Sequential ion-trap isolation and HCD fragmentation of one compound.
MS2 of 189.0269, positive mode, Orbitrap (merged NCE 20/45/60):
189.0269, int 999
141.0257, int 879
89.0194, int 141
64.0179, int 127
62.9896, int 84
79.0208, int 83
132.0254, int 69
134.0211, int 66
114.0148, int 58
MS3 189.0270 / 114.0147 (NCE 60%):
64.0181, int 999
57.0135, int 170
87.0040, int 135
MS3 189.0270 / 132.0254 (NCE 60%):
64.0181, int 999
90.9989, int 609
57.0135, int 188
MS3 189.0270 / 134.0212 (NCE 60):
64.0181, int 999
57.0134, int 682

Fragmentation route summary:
C7H4F3N2O+, minus C2FN gives C5H4F2NO+
C7H4F3N2O+, minus C2HNO gives C5H3F3N+
1. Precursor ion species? [M+H-H2O]+
2. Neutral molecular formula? C7H5F3N2O2
3. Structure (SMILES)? Nc1nccc(C(F)(F)F)c1C(=O)O
4. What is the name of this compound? 2-AMINO-4-(TRIFLUOROMETHYL)NICOTINIC ACID
